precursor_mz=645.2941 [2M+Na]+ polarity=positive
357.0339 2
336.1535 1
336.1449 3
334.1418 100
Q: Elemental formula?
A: C19H21NO3
Q: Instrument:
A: Bruker timsTOF Pro 2
Q: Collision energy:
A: 40 eV
Q: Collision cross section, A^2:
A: 251.6
